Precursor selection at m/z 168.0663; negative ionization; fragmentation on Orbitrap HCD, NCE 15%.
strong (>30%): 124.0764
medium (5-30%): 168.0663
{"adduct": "[M-H]-", "candidate_formulas": "C6H13F2NS (-0.6 ppm), C8H11NO3 (-1.9 ppm)", "formula": "C8H11NO3", "fragments": "124.0764 C7H10NO-", "neutral_losses": "CO2 (carbon dioxide) to 124.0764", "smiles": "CC(C)(C)c1ncc(C(=O)O)o1"}
